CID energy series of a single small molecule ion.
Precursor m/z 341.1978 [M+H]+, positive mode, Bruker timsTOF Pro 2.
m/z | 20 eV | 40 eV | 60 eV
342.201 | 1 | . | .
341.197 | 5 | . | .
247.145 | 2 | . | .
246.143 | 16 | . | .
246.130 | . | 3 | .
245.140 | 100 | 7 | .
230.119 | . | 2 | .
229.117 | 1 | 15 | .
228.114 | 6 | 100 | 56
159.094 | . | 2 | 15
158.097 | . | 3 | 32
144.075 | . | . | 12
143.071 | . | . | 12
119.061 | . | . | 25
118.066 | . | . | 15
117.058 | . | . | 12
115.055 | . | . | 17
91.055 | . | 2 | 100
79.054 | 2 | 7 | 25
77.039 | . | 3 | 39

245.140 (C13H17N4O+) rules the low-energy spectrum, and 91.055 (C7H7+) rules the high-energy one.
{"formula": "C19H24N4O2", "smiles": "Cc1nc(C(=O)NC2C=CC(CO)C2)nn1-c1ccccc1C(C)C"}
